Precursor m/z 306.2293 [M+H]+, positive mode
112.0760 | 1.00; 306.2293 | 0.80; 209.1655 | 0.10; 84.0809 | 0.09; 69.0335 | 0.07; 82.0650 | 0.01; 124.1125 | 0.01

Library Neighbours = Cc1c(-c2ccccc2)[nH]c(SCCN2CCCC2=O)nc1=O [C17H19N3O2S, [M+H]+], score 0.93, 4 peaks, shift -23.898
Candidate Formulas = C16H27N5O (+1.5 ppm), C14H32N3O2P (-3.9 ppm), C15H32ClN3O (-4.5 ppm); 7 CHNOPSFCl formulas within 10 ppm
Formula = C16H27N5O
Diagnostic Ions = 84.0809 = tetrahydropyridinium (piperidine type)
Name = 1-(2-{3-[(3,5-dimethyl-1H-1,2,4-triazol-1-yl)methyl]piperidin-1-yl}ethyl)pyrrolidin-2-one
Smiles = C1CCN(CCN2CCCC2=O)CC1Cn1nc(C)nc1C
Instrument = Bruker timsTOF Pro 2
Collision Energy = stepped 20/40/60 eV
Ccs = 168.7
